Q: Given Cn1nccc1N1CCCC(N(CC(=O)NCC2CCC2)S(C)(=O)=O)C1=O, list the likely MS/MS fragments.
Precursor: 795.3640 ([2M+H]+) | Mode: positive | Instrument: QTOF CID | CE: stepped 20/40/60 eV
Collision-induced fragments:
mz[114.0884] = 24
mz[179.0696] = 233
mz[190.1002] = 24
mz[193.1133] = 242
mz[205.1117] = 188
mz[234.1119] = 179
mz[285.1016] = 52 C11H17N4O3S+
mz[318.1924] = 152 C16H24N5O2+
mz[398.1855] = 999 C17H28N5O4S+
